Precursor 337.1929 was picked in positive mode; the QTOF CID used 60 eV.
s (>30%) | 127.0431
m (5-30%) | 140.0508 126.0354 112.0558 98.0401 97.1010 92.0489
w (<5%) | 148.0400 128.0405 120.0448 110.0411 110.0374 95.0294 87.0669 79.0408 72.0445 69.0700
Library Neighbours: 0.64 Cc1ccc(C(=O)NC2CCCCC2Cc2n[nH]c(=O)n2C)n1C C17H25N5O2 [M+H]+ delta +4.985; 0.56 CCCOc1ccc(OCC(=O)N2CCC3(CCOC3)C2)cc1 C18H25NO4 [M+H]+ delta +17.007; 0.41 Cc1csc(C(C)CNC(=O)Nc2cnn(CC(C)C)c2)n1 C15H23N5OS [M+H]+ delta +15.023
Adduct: [M+H]+
Candidate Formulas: C20H29ClO2 (0.0 ppm), C11H25FN8OS (+0.1 ppm), C18H25FN2O3 (+2.1 ppm); 33 CHNOPSFCl formulas within 10 ppm
Formula: C18H25FN2O3
Smiles: CC1CCCC(C(=O)Nc2ccc(OCC(=O)N(C)C)cc2F)C1
